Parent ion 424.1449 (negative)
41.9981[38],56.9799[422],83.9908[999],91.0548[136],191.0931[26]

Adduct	[M-H]-
Candidate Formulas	C21H23N5O3S (0.0 ppm), C13H25ClFN9O2S (-0.6 ppm), C18H27ClF3N3OS (+1.5 ppm), C21H21ClFN7 (-2.2 ppm), C18H30ClFNO5P (-2.9 ppm); 81 CHNOPSFCl formulas within 5 ppm
Formula	C21H23N5O3S
Fragments	91.0548 C7H7-, 83.9908 C3H2NS-, 41.9981 CNO-
Smiles	C(=O)(c1cncs1)N1CCC(Cc2cn(CCc3ccccc3)nn2)(C(=O)O)CC1
Name	4-{[1-(2-phenylethyl)-1H-1,2,3-triazol-4-yl]methyl}-1-(1,3-thiazole-5-carbonyl)piperidine-4-carboxylic acid
Instrument	Orbitrap ID-X
Collision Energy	NCE 60
